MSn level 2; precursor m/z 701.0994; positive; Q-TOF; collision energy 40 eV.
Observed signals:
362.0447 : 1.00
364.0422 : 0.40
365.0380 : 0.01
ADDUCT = [2M+Na]+
NEUTRAL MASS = 339.0543
FORMULA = C12H18ClNO6S
